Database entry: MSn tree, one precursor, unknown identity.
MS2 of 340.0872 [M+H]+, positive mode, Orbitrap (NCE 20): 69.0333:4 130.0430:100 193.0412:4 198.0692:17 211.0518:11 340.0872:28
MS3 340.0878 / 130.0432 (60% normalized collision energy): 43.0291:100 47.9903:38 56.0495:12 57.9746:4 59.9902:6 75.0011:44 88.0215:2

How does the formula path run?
C15H19ClN3O2S+, minus C11H11ClO2 gives C4H8N3S+
Q: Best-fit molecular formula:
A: C15H18ClN3O2S
Q: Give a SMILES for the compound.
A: CCc1nnc(NC(=O)CCCOc2ccc(Cl)cc2C)s1
